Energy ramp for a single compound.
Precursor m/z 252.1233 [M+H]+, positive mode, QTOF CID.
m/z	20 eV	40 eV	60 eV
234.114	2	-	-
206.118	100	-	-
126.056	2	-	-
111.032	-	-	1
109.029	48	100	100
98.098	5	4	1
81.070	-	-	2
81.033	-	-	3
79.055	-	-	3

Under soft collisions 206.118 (C12H16NO2+) leads; under hard collisions 109.029 (C6H5O2+) leads.
Q: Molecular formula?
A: C13H17NO4
Q: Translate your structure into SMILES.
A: Cc1ccc(C(=O)NC2(C(=O)O)CCCCC2)o1
Q: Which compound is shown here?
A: 1-(5-methylfuran-2-amido)cyclohexane-1-carboxylic acid
